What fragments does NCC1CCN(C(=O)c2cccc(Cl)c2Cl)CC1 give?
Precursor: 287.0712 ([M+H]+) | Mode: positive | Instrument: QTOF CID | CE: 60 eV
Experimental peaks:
74.015 (13, C6H2+), 108.984 (83, C6H2Cl+), 144.961 (100, C6H3Cl2+)
